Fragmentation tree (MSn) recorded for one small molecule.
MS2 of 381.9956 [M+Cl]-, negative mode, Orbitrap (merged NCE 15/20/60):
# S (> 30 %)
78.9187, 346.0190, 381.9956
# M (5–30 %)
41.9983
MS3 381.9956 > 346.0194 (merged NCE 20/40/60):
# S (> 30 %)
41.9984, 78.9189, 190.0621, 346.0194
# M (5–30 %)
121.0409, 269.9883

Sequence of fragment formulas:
C15H14BrClN3O2- -(ClH)-> C15H13BrN3O2-
Formula: C15H14BrN3O2
Smiles: O=C(NCCNC(=O)c1ccccc1Br)c1ccncc1
Name: N-{2-[(2-bromobenzoyl)amino]ethyl}isonicotinamide
